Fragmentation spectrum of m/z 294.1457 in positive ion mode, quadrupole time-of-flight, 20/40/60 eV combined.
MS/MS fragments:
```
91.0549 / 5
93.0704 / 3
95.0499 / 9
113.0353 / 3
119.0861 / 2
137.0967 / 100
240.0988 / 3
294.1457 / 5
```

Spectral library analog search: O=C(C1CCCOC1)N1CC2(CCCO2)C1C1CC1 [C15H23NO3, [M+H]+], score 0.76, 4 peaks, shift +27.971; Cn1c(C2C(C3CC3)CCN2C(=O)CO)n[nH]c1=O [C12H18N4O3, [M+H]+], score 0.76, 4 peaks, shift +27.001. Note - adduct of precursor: [M+H]+. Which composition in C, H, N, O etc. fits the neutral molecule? C14H19N3O4. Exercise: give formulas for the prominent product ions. 137.0967 C9H13O+, 95.0499 C6H7O+, 91.0549 C7H7+. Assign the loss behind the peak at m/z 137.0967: C5H7N3O3. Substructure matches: amide. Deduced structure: o1c(C)nn(CC(=O)N2CC3(CCCO3)C2C2CC2)c1=O.
